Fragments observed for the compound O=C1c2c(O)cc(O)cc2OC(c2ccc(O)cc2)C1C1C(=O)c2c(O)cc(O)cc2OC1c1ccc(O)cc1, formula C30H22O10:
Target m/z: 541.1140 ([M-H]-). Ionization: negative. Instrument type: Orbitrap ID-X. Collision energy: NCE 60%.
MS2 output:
57.0340, int 17 / 65.0027, int 10 / 83.0133, int 8 / 93.0339, int 9 / 107.0132, int 19 / 125.0237, int 100 / 151.0029, int 54 / 197.0597, int 7 / 277.0496, int 13 / 283.0602, int 10 / 305.0811, int 7 / 309.0394, int 20
